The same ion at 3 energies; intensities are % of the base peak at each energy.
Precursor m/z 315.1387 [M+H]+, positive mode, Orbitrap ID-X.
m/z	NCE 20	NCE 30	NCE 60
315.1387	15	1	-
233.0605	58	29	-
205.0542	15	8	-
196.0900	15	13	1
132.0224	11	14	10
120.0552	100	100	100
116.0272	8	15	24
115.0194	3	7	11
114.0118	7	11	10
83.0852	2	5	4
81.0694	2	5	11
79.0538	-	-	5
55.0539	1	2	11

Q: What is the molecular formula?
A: C15H18N6S
Q: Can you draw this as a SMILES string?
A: S=c1[nH]nc(Cn2nnc3ccccc32)n1C1CCCCC1
Q: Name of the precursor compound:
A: 5-(1H-1,2,3-benzotriazol-1-ylmethyl)-4-cyclohexyl-2,4-dihydro-3H-1,2,4-triazole-3-thione
